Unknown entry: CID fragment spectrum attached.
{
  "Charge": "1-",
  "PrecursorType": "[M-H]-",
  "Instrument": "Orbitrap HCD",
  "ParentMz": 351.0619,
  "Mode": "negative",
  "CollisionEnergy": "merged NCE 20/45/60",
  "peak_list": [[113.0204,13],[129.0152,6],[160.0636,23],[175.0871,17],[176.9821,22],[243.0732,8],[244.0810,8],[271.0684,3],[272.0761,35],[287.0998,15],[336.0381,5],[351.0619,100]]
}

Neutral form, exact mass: 352.0693
What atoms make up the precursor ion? C16H13F2N2O3S-
For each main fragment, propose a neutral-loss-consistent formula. 336.0381 C15H10F2N2O3S-; 175.0871 C10H11N2O-; 160.0636 C9H8N2O-; 113.0204 C6H3F2-
Any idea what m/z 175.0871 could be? C10H11N2O-
What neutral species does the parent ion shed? CH3 (a methyl radical) to 336.0381
Predicted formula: C16H14F2N2O3S
Sum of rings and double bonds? 10
Does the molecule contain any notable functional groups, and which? lactam; aniline nitrogen; sulfonamide; benzene ring; aryl fluoride
Compound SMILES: O=S(=O)(Nc1ccc2c(c1)CCC(=O)N2C)c1cc(F)cc(F)c1
Substance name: 3,5-difluoro-N-(1-methyl-2-oxo-1,2,3,4-tetrahydroquinolin-6-yl)benzene-1-sulfonamide
